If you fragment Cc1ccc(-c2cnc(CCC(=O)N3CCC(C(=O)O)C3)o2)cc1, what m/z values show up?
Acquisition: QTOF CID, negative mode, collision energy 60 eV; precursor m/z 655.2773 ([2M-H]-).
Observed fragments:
[
{94.0310, 2}
{114.0568, 89}
{119.0502, 3}
{133.0670, 3}
{136.0748, 6}
{168.0825, 3}
{186.0914, 46}
{201.1051, 2}
{229.0972, 100}
{283.1445, 22}
{327.1348, 61}
]
Collision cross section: 244.6
